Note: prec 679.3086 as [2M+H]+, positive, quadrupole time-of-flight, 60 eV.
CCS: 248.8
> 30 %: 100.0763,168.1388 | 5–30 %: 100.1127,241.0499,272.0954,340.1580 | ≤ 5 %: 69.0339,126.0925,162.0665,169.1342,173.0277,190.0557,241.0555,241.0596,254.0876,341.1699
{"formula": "C17H25NO4S", "fragments": "340.1580 C17H26NO4S+, 272.0954 C12H18NO4S+, 173.0277 C7H9O3S+, 168.1388 C10H18NO+, 100.1127 C6H14N+, 100.0763 C5H10NO+", "groups": "amide, sulfone, benzene ring", "smiles": "CN(C(=O)CCCOc1ccc(S(C)(=O)=O)cc1)C1CCCC1"}
